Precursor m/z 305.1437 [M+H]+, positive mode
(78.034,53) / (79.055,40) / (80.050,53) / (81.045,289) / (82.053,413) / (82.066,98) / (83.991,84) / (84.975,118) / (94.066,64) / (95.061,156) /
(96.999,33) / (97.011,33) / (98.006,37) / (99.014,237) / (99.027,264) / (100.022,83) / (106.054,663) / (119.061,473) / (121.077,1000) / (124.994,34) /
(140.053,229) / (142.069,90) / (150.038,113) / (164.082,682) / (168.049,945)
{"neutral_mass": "304.1358", "formula": "C15H20N4OS", "fragments": "168.049 C8H10NOS+; 164.082 C8H10N3O+; 121.077 C7H9N2+; 119.061 C7H7N2+; 106.054 C6H6N2+", "smiles": "CC(C)Cc1nc(C(=O)NC2CCc3nccn3C2)cs1", "instrument": "Bruker timsTOF Pro 2", "collision_energy": "60 eV", "ccs": "177.5"}
